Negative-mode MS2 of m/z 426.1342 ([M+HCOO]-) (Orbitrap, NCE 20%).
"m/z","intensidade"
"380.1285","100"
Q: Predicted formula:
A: C17H23N3O5S
Q: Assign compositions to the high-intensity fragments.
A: 380.1285 C17H22N3O5S-
Q: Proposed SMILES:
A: COCc1ccccc1S(=O)(=O)N1CCC(C2(C)NC(=O)NC2=O)CC1
